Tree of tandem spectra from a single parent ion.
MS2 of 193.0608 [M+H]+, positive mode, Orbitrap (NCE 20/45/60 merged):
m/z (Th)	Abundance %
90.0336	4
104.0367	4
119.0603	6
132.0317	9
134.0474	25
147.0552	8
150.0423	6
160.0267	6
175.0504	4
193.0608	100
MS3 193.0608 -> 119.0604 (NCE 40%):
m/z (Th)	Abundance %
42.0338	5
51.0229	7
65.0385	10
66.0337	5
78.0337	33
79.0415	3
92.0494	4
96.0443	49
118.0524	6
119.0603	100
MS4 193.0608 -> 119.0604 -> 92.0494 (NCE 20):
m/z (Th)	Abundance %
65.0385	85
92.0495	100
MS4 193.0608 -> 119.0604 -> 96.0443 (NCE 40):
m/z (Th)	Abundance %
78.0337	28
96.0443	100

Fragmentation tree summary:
C9H9N2O3+ -(C2H2O3)-> C7H7N2+ -(CHN)-> C6H6N+
formula: C9H8N2O3
name: 7-METHOXYIMIDAZO[1,2-A]PYRIDINE-8-CARBOXYLIC ACID
smiles: COc1ccn2ccnc2c1C(=O)O
